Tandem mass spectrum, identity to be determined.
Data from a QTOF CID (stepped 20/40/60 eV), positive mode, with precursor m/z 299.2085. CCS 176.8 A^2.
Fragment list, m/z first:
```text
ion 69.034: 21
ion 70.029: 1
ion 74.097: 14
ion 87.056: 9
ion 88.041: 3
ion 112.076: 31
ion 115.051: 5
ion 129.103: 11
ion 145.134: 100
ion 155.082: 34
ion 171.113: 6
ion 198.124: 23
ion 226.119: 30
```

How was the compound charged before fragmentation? [M+H]+
So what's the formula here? C14H26N4O3
Report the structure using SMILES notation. CCC(C)NC(=O)C(C)NC(=O)NCCNC(=O)C1CC1
